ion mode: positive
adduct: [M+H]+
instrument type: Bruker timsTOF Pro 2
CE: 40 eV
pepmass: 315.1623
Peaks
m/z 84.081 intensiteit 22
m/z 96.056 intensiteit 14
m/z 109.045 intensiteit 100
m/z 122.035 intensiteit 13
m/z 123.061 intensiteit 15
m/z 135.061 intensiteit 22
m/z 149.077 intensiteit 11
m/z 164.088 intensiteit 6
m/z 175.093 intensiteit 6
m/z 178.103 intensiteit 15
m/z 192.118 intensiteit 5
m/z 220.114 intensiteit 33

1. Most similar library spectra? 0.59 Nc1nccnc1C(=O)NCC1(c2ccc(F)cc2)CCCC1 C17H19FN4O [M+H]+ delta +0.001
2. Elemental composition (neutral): C17H19FN4O
3. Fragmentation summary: 220.114 C13H15FNO+; 178.103 C11H13FN+; 135.061 C9H8F+; 123.061 C8H8F+; 122.035 C5H4N3O+; 109.045 C7H6F+; 96.056 C4H6N3+; 84.081 C5H10N+
4. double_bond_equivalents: 10
5. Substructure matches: urea, benzene ring, pyrrolidine, aryl fluoride
6. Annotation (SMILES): CC1(Cc2ccc(F)cc2)CCCN1C(=O)Nc1ccnnc1
